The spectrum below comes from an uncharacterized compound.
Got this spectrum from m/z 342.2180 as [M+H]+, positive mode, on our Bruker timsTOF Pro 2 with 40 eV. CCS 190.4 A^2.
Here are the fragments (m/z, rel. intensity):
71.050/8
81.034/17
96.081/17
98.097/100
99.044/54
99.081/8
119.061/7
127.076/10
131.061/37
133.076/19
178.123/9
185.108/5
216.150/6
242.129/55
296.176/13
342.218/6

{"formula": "C20H27N3O2", "smiles": "C(=O)(C1CC(OCC)C1)N1CCCC(Cn2cnc3ccccc32)C1"}
